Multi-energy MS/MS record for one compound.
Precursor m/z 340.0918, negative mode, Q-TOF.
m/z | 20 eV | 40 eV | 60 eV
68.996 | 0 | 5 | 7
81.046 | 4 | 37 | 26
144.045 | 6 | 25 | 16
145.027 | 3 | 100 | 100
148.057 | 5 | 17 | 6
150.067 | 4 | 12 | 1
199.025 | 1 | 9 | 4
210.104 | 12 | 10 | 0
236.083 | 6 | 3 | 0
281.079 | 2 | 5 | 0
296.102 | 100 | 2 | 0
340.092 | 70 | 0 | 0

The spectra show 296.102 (C14H13F3N3O-) as the strongest signal at low energy, with 145.027 (C7H4F3-) taking its place at high energy.
Question: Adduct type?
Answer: [M-H]-
Question: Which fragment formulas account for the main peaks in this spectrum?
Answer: 296.102 C14H13F3N3O-, 150.067 C7H8N3O-, 148.057 C9H7FN-, 145.027 C7H4F3-, 144.045 C9H6NO-, 81.046 C4H5N2-
Question: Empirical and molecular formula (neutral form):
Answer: C15H14F3N3O3
Question: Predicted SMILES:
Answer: C(F)(F)(F)c1ccccc1C(C)NC(=O)c1c(C(=O)O)cnn1C
